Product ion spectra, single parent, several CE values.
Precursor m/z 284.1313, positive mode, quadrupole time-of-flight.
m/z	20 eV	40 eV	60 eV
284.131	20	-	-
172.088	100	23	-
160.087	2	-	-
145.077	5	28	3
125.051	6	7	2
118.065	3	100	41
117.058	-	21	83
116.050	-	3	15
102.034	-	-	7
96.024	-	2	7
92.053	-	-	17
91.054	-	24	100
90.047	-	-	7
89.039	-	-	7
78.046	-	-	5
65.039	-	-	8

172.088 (C10H10N3+) dominates at low energy and 91.054 (C7H7+) at high energy.
{"adduct": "[M+H]+", "fragments": "172.088 C10H10N3+, 118.065 C8H8N+, 116.050 C8H6N+, 91.054 C7H7+", "formula": "C15H14FN5", "smiles": "Cc1cc(CNc2ccc(F)cn2)ccc1-n1cncn1"}
